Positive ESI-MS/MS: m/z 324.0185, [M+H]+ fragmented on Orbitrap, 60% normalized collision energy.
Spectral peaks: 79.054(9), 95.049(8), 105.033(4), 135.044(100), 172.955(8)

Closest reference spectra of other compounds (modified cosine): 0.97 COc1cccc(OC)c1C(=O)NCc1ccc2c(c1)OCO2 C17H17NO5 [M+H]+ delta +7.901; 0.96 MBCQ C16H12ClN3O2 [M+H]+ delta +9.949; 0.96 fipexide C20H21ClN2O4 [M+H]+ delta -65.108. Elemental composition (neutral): C15H11Cl2NO3. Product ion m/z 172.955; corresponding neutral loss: C8H9NO2. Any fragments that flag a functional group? 135.044 = methylenedioxybenzyl or methoxybenzoyl, 105.033 = benzoyl. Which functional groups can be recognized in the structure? amide, benzene ring, aryl chloride. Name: Alda-1. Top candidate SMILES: O=C(NCc1ccc2c(c1)OCO2)c1c(Cl)cccc1Cl.
